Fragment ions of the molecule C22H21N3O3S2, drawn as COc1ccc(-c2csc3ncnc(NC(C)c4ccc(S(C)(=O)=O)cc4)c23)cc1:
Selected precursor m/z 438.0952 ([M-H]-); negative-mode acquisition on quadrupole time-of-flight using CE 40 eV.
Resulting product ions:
Mass	relative abundance (%)	annotation
155.0166	4	C7H7O2S-
254.0385	3	C13H8N3OS-
344.0867	8	C20H14N3OS-
345.0578	2
358.1024	3	C21H16N3OS-
360.0822	100
408.0490	10	C20H14N3O3S2-
423.0728	13	C21H17N3O3S2-
438.0965	11	C22H20N3O3S2-
CCS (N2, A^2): 203.5
